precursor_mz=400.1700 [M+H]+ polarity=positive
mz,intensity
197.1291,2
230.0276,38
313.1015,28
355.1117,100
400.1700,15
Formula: C21H25N3O3S
Groups: amide; benzene ring; piperidine; thiazole
Smiles: CCNC(=O)CC1CCCCN1C(=O)c1cnc(-c2ccc3c(c2)CCO3)s1
Instrument: Bruker timsTOF Pro 2
Collision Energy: 20 eV
Ccs: 202.7
